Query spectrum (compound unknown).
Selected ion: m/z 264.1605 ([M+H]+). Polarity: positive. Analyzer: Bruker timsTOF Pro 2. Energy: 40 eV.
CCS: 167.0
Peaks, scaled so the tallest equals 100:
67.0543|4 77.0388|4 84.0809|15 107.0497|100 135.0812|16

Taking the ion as [M+H]+, the neutral mass is 264.1605 - 1.0073 = 263.1532 Da.
Considering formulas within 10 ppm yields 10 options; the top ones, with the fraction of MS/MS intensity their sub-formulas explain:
C12H22FNO4 -0.2 ppm, 25%
C15H21NO3 +4.1 ppm, 100%
C13H18FN5 -5.3 ppm, 88%
Alternative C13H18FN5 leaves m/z 135.0812 unexplained; C15H21NO3 annotates it as C9H11O+.
Most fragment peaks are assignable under C15H21NO3, so it is kept (+4.1 ppm, RDBE 6).
Breaking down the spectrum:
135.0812 C9H11O+, loss of C6H11NO2
107.0497 C7H7O+, loss of C8H15NO2; hydroxybenzyl
84.0809 C5H10N+, loss of C10H12O3
77.0388 C6H5+, loss of C9H17NO3; phenyl
67.0543 C5H7+, loss of C10H15NO3
Matched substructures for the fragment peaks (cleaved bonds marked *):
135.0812 *Cc1ccc(OCC)cc1
84.0809 *NCC1(*)CCC1
77.0388 *c1ccc(*)cc1
67.0543 *CC1(*)CCC1
Output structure CCOc1ccc(CC(=O)NCC2(O)CCC2)cc1, formula C15H21NO3.
